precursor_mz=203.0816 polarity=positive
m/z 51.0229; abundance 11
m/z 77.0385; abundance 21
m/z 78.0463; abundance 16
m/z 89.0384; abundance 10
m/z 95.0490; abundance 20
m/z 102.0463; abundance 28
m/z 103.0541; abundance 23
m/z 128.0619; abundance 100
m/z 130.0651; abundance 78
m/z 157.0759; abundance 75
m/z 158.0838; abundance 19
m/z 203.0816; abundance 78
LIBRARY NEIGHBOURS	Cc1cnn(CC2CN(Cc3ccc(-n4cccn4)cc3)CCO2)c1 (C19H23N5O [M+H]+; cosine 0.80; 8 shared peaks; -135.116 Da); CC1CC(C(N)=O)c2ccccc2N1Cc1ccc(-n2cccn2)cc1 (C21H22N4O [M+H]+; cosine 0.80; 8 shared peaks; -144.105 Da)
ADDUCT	[M+H]+
CANDIDATE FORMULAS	C11H10N2O2 (+0.5 ppm), C8H14ClF3 (+3.5 ppm), C6H13F3N2S (-4.1 ppm), C6H11ClN6 (+4.7 ppm)
FORMULA	C11H10N2O2
NEUTRAL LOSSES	CH2O2 (formic acid (or H2O + CO)) to 157.0759
SMILES	O=C(O)Cc1ccc(-n2cccn2)cc1
INSTRUMENT	Orbitrap ID-X, MSn scans merged into one pseudo-MS2
COLLISION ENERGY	NCE 20/40/45/60 merged
